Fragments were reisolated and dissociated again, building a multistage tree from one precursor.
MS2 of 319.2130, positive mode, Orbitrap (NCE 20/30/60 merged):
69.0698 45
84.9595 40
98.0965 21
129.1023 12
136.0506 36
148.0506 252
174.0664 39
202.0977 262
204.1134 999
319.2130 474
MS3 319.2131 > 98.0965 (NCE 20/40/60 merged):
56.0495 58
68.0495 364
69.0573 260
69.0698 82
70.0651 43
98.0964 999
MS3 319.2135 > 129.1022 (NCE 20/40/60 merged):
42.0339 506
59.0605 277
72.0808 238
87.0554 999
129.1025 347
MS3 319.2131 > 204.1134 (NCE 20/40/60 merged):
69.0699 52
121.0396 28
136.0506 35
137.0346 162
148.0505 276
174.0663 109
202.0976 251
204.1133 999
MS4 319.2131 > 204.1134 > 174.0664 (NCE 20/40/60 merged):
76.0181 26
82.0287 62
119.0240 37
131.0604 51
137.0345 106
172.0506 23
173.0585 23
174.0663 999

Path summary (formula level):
C17H27N4O2+ -(C11H15N3O2)-> C6H12N+
C17H27N4O2+ -(C11H14N2O)-> C6H13N2O+
C17H27N4O2+ -(C6H13NO)-> C11H14N3O+ -(C2H6)-> C9H8N3O+
What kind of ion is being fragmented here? [M+H]+. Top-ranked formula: C17H26N4O2. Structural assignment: CCC1(O)CCN(C(=O)Nc2ccc(N3CCCCC3)nc2)C1.
